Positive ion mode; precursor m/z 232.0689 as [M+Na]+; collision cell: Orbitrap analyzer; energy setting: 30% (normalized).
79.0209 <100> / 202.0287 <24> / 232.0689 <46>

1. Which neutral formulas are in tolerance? C7H13F2N3S (-0.7 ppm), C9H11N3O3 (-1.7 ppm)
2. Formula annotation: C9H11N3O3
